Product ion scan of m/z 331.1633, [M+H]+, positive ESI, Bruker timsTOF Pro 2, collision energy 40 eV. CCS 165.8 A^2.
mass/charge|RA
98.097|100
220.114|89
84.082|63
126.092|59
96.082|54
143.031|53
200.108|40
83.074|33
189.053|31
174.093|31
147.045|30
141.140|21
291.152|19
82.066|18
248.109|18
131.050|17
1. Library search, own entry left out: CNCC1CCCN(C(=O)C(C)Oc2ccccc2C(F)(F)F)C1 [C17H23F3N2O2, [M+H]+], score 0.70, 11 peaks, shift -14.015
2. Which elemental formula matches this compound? C16H21F3N2O2
3. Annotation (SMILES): CNCC1CCN(C(=O)C(C)Oc2ccccc2C(F)(F)F)C1
4. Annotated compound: 1-{3-[(methylamino)methyl]pyrrolidin-1-yl}-2-[2-(trifluoromethyl)phenoxy]propan-1-one
